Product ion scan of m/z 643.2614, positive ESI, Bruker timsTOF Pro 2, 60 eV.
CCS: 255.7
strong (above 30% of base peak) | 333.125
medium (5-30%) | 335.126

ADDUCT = [2M+Na]+
FORMULA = C15H22N2O3S
